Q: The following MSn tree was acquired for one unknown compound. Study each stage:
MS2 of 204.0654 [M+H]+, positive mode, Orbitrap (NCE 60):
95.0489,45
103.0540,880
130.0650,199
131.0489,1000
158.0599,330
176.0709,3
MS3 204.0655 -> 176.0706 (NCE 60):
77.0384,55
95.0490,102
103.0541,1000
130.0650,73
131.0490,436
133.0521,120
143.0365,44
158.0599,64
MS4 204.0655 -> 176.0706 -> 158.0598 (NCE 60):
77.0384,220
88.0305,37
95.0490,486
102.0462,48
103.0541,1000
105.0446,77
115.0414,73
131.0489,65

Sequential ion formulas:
C11H10NO3+ -(CO)-> C10H10NO2+ -(H2O)-> C10H8NO+
FORMULA	C11H9NO3
SMILES	O=C(O)Cc1cc2ccccc2c(=O)[nH]1
